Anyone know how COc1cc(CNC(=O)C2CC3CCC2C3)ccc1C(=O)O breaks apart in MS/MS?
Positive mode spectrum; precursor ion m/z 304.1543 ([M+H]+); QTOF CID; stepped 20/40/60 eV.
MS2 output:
s (>30%): [286.145 [C17H20NO3+] 304.155 [C17H22NO4+] 137.060 [C8H9O2+] 165.055 [C9H9O3+]]
m (5-30%): [122.037 [C7H6O2+] 95.086 [C7H11+] 94.042 [C6H6O+] 164.071 [C9H10NO2+]]
Collision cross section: 178.2
